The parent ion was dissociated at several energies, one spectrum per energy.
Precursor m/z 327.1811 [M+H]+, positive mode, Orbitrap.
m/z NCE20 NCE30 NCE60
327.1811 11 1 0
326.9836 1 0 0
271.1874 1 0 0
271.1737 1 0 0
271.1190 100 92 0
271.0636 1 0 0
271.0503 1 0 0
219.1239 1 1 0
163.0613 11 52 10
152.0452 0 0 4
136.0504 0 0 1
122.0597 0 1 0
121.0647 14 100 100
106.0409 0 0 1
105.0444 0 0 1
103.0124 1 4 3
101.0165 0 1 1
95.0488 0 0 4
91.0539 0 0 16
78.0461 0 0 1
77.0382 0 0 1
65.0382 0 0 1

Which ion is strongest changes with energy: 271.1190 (C14H15N4O2+) at the low end, 121.0647 (C8H9O+) at the high end.
FRAGMENTS	271.1190 C14H15N4O2+, 163.0613 C7H7N4O+, 121.0647 C8H9O+, 91.0539 C7H7+
FORMULA	C18H22N4O2
SMILES	COc1cccc(Cn2nc(C)c3cnn(C(C)(C)C)c3c2=O)c1
